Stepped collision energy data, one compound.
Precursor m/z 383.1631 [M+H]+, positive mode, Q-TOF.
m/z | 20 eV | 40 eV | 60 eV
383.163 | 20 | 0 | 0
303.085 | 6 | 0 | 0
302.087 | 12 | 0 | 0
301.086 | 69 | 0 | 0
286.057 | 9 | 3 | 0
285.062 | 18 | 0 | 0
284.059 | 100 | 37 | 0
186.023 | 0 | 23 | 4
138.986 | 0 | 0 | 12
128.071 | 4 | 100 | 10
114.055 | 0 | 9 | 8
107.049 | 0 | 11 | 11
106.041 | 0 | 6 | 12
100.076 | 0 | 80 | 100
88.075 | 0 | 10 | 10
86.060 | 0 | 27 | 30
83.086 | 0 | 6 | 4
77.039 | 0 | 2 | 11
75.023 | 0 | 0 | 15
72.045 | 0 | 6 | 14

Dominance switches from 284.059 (C12H14NO5S+) to 100.076 (C5H10NO+) across the collision energy range.
1. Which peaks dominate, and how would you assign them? 301.086 C12H17N2O5S+, 284.059 C12H14NO5S+, 186.023 C7H8NO3S+, 138.986 C6H3O2S+, 128.071 C6H10NO2+, 107.049 C7H7O+, 106.041 C7H6O+, 100.076 C5H10NO+
2. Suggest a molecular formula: C18H26N2O5S
3. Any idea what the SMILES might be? O=C(COc1ccc(S(=O)(=O)NC2CCCCC2)cc1)N1CCOCC1
4. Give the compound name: N-cyclohexyl-4-[2-(morpholin-4-yl)-2-oxoethoxy]benzene-1-sulfonamide
